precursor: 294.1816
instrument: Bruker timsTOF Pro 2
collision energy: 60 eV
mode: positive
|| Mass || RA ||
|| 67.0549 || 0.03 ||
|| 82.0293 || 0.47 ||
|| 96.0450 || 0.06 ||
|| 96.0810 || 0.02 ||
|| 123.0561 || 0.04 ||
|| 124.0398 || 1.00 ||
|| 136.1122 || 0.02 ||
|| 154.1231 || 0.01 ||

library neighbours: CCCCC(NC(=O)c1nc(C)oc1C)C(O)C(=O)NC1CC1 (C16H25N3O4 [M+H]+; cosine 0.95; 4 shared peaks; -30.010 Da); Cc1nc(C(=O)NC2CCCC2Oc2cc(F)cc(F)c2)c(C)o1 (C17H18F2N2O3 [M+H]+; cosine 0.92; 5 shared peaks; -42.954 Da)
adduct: [M+H]+
candidate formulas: C15H23N3O3 (+1.3 ppm), C13H25F2N3S (+2.0 ppm), C10H24ClN7O (+4.2 ppm); 13 CHNOPSFCl formulas within 10 ppm
formula: C15H23N3O3
fragments: 124.0398 C6H6NO2+; 123.0561 C6H7N2O+; 96.0450 C5H6NO+; 82.0293 C4H4NO+; 67.0549 C5H7+
smiles: Cc1nc(C(=O)NC2CCCC2N2CCC(O)C2)c(C)o1
